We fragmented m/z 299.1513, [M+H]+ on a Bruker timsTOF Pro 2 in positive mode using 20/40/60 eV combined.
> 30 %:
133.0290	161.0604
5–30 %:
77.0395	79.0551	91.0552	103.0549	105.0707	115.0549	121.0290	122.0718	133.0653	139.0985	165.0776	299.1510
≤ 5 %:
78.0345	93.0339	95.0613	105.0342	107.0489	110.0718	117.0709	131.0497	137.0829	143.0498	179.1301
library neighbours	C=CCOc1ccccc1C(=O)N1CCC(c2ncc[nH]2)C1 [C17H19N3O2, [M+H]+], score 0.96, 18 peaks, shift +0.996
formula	C16H18N4O2
precursor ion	C16H19N4O2+
fragments	165.0776 C7H9N4O+; 161.0604 C10H9O2+; 139.0985 C6H11N4+; 133.0653 C9H9O+; 133.0290 C8H5O2+; 122.0718 C6H8N3+; 115.0549 C9H7+; 105.0707 C8H9+
rdbe	10
groups	amide; benzene ring; pyrrolidine
smiles	C=CCOc1ccccc1C(=O)N1CCC(c2nnc[nH]2)C1
